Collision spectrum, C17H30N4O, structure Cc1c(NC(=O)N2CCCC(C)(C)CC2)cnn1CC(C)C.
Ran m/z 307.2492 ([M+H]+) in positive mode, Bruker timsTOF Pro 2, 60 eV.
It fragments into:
abundant (30-100%): 124.051
less abundant (5-30%): 81.046 96.057 107.025
low abundance (0-5%): 97.041 112.113 128.144
CCS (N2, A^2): 185.0
